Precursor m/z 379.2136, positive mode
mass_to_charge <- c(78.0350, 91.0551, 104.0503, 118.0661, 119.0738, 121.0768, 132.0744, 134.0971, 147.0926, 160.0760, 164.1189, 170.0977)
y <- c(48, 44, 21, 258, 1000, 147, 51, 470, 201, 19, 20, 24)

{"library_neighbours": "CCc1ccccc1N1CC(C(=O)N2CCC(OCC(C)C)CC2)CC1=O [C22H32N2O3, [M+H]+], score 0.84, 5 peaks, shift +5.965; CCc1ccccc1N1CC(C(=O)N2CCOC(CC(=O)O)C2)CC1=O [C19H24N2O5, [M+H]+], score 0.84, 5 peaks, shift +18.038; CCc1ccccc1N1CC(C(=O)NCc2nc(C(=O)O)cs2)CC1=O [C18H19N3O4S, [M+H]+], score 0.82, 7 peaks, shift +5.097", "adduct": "[M+H]+", "candidate_formulas": "C19H35FO2S2 (+0.2 ppm), C10H29F2N8O3P (-1.3 ppm), C22H26N4O2 (+2.0 ppm); 52 CHNOPSFCl formulas within 10 ppm", "formula": "C22H26N4O2", "fragments": "147.0926 C9H11N2+; 134.0971 C9H12N+; 121.0768 C7H9N2+; 119.0738 C8H9N+; 118.0661 C8H8N+", "smiles": "CCc1ccccc1N1CC(C(=O)N2CCN(c3ccccn3)CC2)CC1=O", "instrument": "Bruker timsTOF Pro 2", "collision_energy": "60 eV", "ccs": "183.0"}
